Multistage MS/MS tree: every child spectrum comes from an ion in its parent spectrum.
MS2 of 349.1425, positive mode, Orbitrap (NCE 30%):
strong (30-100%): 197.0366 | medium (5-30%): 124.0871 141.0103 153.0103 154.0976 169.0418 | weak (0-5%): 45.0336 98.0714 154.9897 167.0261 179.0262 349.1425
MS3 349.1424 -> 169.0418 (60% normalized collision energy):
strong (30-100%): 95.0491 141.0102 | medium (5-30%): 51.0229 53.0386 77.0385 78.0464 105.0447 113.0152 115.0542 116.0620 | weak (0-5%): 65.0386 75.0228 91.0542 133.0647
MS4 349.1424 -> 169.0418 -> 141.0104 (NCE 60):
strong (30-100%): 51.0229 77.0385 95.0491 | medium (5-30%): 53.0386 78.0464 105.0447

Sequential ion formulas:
C17H22ClN4O2+ -(C8H12N4O)-> C9H10ClO+ -(C2H4)-> C7H6ClO+
Adduct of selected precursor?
[M+H]+
Molecular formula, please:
C17H21ClN4O2
SMILES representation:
CCCOc1ccc(Cl)cc1C(=O)N1CC(n2nc(C)nc2C)C1
